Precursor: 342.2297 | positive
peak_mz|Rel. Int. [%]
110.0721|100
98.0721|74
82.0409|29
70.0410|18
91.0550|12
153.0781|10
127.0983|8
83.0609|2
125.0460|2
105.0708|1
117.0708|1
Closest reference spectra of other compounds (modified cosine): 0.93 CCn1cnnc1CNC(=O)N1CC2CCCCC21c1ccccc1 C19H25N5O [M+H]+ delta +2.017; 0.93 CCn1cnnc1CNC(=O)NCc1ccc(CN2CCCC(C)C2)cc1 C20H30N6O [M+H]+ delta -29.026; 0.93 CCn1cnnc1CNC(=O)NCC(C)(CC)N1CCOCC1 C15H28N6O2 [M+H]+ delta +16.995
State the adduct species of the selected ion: [M+H]+
Formula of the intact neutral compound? C19H27N5O
Identify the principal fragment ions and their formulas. 110.0721 C5H8N3+, 98.0721 C4H8N3+, 82.0409 C3H4N3+
Any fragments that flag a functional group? 91.0550 = benzyl/tropylium
Translate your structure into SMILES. CCn1cnnc1CNC(=O)NCC1CCC(c2ccccc2)CC1
Molecule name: 3-[(4-ethyl-4H-1,2,4-triazol-3-yl)methyl]-1-[(4-phenylcyclohexyl)methyl]urea
MS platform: Bruker timsTOF Pro 2
Collision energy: 60 eV
CCS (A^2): 198.2
